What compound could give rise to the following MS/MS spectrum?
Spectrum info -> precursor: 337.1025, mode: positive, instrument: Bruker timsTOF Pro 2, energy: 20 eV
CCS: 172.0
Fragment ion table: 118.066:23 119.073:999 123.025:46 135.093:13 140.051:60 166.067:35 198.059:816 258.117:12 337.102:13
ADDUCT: [M+H]+
FORMULA: C16H17FN2O3S
GROUPS: amide; aniline nitrogen; sulfonamide; benzene ring; aryl fluoride
SMILES: CC(NC(=O)c1ccccc1F)c1ccccc1NS(C)(=O)=O
